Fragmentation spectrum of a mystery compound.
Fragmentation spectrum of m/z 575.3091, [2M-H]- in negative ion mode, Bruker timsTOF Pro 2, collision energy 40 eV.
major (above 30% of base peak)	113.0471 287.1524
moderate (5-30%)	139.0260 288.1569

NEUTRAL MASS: 288.1586
PRECURSOR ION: C30H39N8O4-
FORMULA: C15H20N4O2
SMILES: CC(C)CC(C(=O)NCc1n[nH]c(=O)[nH]1)c1ccccc1
